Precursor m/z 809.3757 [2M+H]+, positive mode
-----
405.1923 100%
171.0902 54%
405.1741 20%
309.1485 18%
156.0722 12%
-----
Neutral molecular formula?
C23H24N4O3
Structural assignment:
c1nccn1-c1ccc(C(C)NC(=O)COc2cccc(N3CCCC3=O)c2)cc1
Which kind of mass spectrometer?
Bruker timsTOF Pro 2
CE:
60 eV
CCS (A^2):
267.2
